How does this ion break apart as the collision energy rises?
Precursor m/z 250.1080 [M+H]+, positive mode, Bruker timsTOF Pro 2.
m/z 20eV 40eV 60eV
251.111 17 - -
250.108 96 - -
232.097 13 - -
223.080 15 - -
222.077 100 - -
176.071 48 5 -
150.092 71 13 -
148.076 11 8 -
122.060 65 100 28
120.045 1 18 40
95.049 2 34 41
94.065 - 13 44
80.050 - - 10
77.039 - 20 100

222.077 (C11H12NO4+) is most intense at low collision energy but is overtaken by 77.039 (C6H5+) at high collision energy.
Fragments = 232.097 C13H14NO3+, 222.077 C11H12NO4+, 176.071 C10H10NO2+, 150.092 C9H12NO+, 148.076 C9H10NO+, 122.060 C7H8NO+, 120.045 C7H6NO+, 95.049 C6H7O+
Formula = C13H15NO4
Smiles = CCOc1ccccc1N1CC(C(=O)O)CC1=O
